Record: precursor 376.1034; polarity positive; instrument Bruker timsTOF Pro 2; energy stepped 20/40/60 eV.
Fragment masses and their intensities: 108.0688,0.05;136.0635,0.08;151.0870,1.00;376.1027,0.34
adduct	[M+H]+
formula	C18H22BrN3O
fragments	151.0870 C8H11N2O+; 136.0635 C7H8N2O+; 108.0688 C6H8N2+
smiles	CC(C)c1cc(C(=O)N2CCCc3c(Br)cccc3C2)nn1C
